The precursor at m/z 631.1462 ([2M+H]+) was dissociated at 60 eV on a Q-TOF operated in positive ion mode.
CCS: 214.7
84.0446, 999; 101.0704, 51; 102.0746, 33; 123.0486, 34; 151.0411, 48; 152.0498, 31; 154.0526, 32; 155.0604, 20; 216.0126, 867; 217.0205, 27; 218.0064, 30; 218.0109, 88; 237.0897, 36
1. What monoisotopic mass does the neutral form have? 315.0689
2. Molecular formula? C12H14FN3O4S
3. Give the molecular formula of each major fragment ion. 216.0126 C8H7FNO3S+; 101.0704 C4H9N2O+; 84.0446 C4H6NO+
4. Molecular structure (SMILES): CS(=O)(=O)Nc1ccc(F)cc1C(=O)NC1CNC(=O)C1
